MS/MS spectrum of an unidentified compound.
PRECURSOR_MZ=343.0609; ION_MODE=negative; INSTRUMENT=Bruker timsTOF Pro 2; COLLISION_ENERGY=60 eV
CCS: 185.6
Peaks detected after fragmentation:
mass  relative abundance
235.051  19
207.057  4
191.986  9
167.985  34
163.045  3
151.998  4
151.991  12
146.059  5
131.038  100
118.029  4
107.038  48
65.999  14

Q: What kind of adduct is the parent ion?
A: [M-H]-
Q: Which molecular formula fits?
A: C16H13ClN4O3
Q: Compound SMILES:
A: COc1cccc(-n2cc(C(=O)Nc3cccc(Cl)c3O)nn2)c1
